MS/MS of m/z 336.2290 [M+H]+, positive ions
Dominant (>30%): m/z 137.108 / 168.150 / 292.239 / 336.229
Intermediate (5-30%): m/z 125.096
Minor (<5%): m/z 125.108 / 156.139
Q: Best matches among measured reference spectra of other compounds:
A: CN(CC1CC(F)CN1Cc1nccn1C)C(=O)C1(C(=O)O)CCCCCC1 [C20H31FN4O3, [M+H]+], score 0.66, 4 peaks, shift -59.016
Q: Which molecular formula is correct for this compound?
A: C18H29N3O3
Q: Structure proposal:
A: CCn1nc(C)c(CN(C)C(=O)C2(C(=O)O)C(C)(C)C2(C)C)c1C
Q: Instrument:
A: Bruker timsTOF Pro 2
Q: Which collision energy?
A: 20 eV
Q: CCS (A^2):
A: 180.9
